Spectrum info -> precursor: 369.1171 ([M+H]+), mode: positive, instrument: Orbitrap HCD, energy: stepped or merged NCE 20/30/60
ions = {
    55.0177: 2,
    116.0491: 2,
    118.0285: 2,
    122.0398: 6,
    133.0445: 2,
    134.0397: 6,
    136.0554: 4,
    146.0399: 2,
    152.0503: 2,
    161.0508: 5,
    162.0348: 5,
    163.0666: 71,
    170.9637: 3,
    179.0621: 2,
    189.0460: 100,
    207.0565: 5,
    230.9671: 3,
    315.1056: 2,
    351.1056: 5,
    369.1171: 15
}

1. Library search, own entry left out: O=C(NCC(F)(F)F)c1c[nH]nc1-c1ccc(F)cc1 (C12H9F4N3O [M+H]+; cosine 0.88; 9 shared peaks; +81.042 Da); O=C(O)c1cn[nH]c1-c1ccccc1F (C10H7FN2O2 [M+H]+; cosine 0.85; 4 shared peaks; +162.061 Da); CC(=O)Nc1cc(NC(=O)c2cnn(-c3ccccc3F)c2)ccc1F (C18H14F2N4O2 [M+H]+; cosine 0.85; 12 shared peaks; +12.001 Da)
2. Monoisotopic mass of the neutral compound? 368.1085
3. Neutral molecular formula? C19H14F2N4O2
4. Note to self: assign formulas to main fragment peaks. 189.0460 C10H6FN2O+, 163.0666 C9H8FN2+, 134.0397 C8H5FN+
5. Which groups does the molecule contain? amide, benzene ring, pyrazole, aryl fluoride
6. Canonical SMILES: C=CC(=O)Nc1cc(NC(=O)c2cnn(-c3ccccc3F)c2)ccc1F
